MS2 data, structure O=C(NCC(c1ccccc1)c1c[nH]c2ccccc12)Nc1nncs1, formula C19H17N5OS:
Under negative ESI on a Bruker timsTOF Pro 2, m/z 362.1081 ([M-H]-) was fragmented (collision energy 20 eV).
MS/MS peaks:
(99.9979, 23),(143.0022, 5),(205.0895, 3),(235.1244, 100),(261.1034, 11),(303.1253, 6),(362.1084, 31)
CCS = 193.2
